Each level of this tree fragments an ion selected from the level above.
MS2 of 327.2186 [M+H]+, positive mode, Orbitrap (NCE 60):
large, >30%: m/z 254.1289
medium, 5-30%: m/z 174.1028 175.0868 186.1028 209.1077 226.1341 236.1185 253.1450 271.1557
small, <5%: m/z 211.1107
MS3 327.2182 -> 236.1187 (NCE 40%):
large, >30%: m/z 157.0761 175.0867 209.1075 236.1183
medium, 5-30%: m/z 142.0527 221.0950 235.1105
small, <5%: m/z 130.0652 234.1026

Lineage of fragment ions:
C19H27N4O+ -(C4H13NO)-> C15H14N3+
FORMULA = C19H26N4O
SMILES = Cc1cc(C)c2ccc(N3CCC(C(=O)NC(C)(C)C)C3)nc2n1
